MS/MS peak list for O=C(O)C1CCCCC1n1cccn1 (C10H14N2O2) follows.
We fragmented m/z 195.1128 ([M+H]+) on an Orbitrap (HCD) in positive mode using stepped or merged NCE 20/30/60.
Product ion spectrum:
177.1025 100
81.0697 83
109.0649 42
195.1131 41
69.0446 37
79.0539 34
53.0384 7
